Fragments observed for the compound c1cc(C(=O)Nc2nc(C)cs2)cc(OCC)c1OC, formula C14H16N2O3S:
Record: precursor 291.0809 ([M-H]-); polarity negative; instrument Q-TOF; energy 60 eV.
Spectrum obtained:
strong (>30%): 112.011 175.015
medium (5-30%): 69.987 98.006 161.035 189.031
weak (<5%): 105.022 118.029 119.024 121.031 148.026 162.069 176.025 191.040
Ion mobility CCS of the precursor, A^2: 174.7
